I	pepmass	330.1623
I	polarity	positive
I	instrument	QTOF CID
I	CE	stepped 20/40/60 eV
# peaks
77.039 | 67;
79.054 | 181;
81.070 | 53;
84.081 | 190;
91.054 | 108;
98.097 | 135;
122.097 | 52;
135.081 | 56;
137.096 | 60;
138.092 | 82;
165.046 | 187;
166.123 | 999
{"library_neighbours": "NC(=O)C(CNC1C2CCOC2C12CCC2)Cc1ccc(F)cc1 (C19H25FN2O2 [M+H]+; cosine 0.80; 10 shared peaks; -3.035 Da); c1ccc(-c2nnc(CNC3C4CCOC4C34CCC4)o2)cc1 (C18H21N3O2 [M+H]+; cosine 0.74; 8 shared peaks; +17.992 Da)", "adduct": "[M+H]+", "formula": "C18H20FN3O2", "groups": "secondary amine; benzene ring; aryl fluoride", "smiles": "Fc1cccc(-c2nnc(CNC3C4CCOC4C34CCC4)o2)c1"}
